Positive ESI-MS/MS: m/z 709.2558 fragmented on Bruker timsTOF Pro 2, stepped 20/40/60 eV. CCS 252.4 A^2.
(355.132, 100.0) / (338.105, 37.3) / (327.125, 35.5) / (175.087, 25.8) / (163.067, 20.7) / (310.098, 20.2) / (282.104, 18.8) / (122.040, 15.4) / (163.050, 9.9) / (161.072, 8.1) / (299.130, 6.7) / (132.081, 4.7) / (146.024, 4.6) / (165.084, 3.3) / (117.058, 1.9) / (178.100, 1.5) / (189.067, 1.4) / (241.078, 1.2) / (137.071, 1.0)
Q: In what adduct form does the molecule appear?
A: [2M+H]+
Q: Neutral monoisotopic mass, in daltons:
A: 354.1241
Q: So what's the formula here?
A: C17H15FN6O2
Q: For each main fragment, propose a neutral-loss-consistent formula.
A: 355.132 C17H16FN6O2+, 338.105 C17H13FN5O2+, 175.087 C10H11N2O+, 163.050 C8H7N2O2+, 146.024 C8H4NO2+, 132.081 C9H10N+
Q: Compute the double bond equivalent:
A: 13
Q: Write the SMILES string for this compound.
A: CC(C(=O)Nc1ccc(C(N)=O)cc1)n1nnc(-c2ccc(F)cc2)n1
